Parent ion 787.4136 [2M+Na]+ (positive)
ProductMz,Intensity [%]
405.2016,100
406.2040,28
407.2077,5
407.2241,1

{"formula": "C20H26N6O2", "instrument": "Bruker timsTOF Pro 2", "collision_energy": "40 eV", "ccs": "271.8"}
